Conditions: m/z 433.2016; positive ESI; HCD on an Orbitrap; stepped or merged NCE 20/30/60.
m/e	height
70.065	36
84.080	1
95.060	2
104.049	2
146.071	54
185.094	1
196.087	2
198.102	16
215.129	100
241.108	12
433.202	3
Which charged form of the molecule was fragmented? [M+H]+
Candidate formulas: C20H28N6O3S (-0.1 ppm), C17H26F2N6O5 (+2.4 ppm), C17H26F6N4O2 (-3.9 ppm); 78 CHNOPSFCl formulas within 5 ppm
Provide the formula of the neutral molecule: C20H28N6O3S
What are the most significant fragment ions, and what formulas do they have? 241.108 C13H13N4O+; 215.129 C12H15N4+; 198.102 C12H12N3+; 146.071 C8H8N3+; 70.065 C4H8N+
Best-matching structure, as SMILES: C1CC(c2nc(-c3ccccc3)n[nH]2)N(C(=O)NC2CCN(S(=O)(=O)CC)CC2)C1
